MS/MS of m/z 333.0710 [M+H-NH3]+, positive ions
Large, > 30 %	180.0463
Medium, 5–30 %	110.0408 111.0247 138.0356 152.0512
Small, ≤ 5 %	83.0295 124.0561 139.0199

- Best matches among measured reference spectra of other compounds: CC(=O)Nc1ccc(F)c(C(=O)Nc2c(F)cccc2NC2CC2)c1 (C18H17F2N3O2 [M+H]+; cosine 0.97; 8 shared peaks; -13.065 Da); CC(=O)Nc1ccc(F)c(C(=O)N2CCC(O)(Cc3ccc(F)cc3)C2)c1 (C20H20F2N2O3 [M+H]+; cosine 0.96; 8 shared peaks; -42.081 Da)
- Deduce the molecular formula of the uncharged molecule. C16H16FN3O3S
- Major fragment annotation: 180.0463 C9H7FNO2+, 152.0512 C8H7FNO+, 138.0356 C7H5FNO+, 110.0408 C6H5FN+
- Canonical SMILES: CC(=O)Nc1ccc(F)c(C(=O)Nc2sc(C)c(C)c2C(N)=O)c1
- Instrument: Bruker timsTOF Pro 2
- Collision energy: 40 eV
- Collision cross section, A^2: 174.9
